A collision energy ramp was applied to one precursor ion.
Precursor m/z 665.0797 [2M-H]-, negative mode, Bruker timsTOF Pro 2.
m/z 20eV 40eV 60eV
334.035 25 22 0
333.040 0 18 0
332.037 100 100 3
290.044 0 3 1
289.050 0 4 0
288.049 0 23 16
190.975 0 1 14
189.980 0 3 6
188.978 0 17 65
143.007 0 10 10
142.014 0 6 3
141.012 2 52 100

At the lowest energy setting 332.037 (C13H15ClNO5S-) is the base peak; at the highest, 141.012 (C7H6ClO-) is.
Q: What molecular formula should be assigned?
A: C13H16ClNO5S
Q: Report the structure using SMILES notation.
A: Cc1c(Cl)cc(S(=O)(=O)N2CCCC(O)C2)cc1C(=O)O
